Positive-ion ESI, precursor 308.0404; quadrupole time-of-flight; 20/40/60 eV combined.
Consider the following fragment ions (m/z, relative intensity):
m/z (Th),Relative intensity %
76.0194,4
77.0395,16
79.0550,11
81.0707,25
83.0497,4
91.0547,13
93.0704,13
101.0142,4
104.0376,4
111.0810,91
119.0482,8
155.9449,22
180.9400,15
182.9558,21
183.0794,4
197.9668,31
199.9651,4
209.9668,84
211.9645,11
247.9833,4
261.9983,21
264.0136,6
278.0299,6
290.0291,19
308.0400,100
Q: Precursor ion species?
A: [M+H]+
Q: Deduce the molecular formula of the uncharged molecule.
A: C13H14BrN3O
Q: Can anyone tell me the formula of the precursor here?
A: C13H15BrN3O+
Q: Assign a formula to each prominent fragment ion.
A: 290.0291 C13H13BrN3+; 261.9983 C11H9BrN3+; 209.9668 C7H5BrN3+; 197.9668 C6H5BrN3+; 182.9558 C6H4BrN2+; 155.9449 C5H3BrN+; 111.0810 C7H11O+; 81.0707 C6H9+
Q: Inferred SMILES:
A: N#Cc1cc(Br)cnc1NC1CC12CCOCC2
